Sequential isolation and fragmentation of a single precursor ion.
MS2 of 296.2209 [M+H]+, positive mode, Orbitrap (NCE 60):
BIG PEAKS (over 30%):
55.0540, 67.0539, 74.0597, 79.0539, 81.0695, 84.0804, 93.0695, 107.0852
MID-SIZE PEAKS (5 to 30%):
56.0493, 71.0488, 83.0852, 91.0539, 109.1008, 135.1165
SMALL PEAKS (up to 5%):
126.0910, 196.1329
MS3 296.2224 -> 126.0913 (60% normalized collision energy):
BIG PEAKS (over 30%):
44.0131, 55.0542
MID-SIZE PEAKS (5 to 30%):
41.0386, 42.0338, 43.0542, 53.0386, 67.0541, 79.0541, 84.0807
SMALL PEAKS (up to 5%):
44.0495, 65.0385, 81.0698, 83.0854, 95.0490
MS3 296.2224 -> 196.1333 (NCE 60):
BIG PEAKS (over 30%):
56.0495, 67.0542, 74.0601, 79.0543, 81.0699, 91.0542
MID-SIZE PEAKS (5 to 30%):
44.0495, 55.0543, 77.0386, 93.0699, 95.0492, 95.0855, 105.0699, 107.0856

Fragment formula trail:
C17H30NO3+ -(C10H18O2)-> C7H12NO+
C17H30NO3+ -(C6H12O)-> C11H18NO2+
FORMULA	C17H29NO3
SMILES	C(=O)(CC(C)(O)C1CC1)NC1CCOC2(CCCCC2)C1
